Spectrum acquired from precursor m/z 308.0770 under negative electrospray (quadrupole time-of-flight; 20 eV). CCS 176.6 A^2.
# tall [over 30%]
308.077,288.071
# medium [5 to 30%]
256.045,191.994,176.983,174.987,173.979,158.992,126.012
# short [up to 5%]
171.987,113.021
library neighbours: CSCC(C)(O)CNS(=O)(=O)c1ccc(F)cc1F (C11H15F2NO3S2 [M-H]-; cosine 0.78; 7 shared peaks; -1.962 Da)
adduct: [M-H]-
formula: C12H17F2NO4S
fragments: 288.071 C12H15FNO4S-, 256.045 C11H11FNO3S-, 191.994 C6H4F2NO2S-, 176.983 C6H3F2O2S-, 158.992 C6H4FO2S-
smiles: COCCC(C)(O)CNS(=O)(=O)c1ccc(F)cc1F
name: 2-[(2,4-difluorobenzenesulfonamido)methyl]-4-methoxybutan-2-ol
